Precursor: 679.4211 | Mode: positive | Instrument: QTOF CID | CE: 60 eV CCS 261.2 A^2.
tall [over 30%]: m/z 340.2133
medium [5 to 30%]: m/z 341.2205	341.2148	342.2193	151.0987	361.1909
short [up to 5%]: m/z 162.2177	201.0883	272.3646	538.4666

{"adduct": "[2M+H]+", "formula": "C19H25N5O", "smiles": "Cc1nnc2n1CC(C(=O)NCC1(C)Cc3ccccc3C1)N(C)C2"}
